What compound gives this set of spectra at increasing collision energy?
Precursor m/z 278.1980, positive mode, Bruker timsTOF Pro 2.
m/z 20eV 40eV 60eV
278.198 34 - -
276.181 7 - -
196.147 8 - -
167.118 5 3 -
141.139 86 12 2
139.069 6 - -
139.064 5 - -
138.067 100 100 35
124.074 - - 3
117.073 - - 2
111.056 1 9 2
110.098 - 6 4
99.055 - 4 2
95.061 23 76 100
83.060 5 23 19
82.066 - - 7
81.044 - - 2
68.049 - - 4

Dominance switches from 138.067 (C6H8N3O+) to 95.061 (C5H7N2+) across the collision energy range.
Adduct: [M+H]+
Assigned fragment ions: 141.139 C8H17N2+; 138.067 C6H8N3O+; 95.061 C5H7N2+; 83.060 C4H7N2+
Candidate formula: C14H23N5O
Enter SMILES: CN1CC2CCCN(C(=O)NCc3cncn3C)C2C1
Structure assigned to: (4aS,7aS)-6-methyl-N-[(1-methyl-1H-imidazol-5-yl)methyl]-octahydro-1H-pyrrolo[3,4-b]pyridine-1-carboxamide
